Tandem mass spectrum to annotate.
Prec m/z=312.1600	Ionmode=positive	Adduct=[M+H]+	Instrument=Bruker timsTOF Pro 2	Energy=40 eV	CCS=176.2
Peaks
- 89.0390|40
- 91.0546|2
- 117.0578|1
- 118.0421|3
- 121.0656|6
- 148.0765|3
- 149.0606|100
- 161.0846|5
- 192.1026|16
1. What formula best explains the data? C19H21NO3
2. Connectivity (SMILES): c1ccccc1C1COCCN1C(=O)c1ccc(COC)cc1
